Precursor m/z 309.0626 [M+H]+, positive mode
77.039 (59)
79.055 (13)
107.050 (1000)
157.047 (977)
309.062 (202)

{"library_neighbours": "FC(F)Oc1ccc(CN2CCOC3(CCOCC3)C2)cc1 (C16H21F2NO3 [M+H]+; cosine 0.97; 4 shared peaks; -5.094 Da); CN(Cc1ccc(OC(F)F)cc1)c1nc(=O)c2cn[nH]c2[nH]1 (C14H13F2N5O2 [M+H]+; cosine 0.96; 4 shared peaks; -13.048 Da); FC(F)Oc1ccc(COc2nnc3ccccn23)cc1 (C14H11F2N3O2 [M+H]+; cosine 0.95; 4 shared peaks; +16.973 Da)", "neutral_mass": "308.0543", "formula": "C13H10F2N4OS", "fragments": "157.047 C8H7F2O+; 107.050 C7H7O+; 77.039 C6H5+", "diagnostic_ions": "107.050 = hydroxybenzyl; 77.039 = phenyl", "smiles": "FC(F)Oc1ccc(CSc2ncnc3[nH]cnc23)cc1", "instrument": "Bruker timsTOF Pro 2", "collision_energy": "stepped 20/40/60 eV", "ccs": "171.3"}
